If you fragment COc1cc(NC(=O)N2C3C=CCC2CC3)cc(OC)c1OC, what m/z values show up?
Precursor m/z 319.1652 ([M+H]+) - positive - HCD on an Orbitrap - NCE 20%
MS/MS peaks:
m/z;intensité %
93.070;28
110.096;100
210.076;3
227.103;8
319.165;33
